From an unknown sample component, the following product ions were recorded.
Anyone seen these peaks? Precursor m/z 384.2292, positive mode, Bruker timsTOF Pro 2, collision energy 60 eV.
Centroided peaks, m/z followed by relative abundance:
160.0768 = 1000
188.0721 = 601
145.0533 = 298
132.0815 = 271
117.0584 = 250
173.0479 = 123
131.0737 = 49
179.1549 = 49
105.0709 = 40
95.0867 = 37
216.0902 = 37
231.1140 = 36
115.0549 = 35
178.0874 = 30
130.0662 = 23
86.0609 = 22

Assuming [M+H]+, subtracting the adduct gives 384.2292 - 1.0073 = 383.2219 Da for the neutral.
With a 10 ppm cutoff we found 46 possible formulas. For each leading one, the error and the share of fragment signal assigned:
C22H29N3O3 +2.7 ppm, 100%
C17H30ClN7O +4.9 ppm, 99%
C16H30N7O2P +5.4 ppm, 99%
C15H26FN9O2 +6.7 ppm, 100%
Result: C22H29N3O3 (+2.7 ppm, RDBE 10). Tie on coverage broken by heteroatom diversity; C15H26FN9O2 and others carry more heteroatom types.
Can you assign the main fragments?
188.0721 C11H10NO2+, loss of C11H20N2O
160.0768 C10H10NO+, loss of C12H20N2O2
145.0533 C9H7NO+, loss of C13H23N2O2
132.0815 C9H10N+, loss of C13H20N2O3
117.0584 C8H7N+, loss of C14H23N2O3
Final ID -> CC(=O)N1CCN(C(=O)c2ccc3c(c2)NC(=O)C3(C)C)CC12CCCCC2 | C22H29N3O3
Caveat: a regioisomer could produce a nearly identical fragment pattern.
